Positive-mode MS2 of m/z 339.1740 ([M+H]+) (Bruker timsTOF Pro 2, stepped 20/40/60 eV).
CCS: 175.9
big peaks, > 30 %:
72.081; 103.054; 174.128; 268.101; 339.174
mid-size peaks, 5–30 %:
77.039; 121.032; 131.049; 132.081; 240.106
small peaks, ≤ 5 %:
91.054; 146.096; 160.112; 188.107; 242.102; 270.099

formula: C17H26N2O3S
smiles: CC(C(=O)NCCCS(C)(=O)=O)(c1ccccc1)N1CCCC1
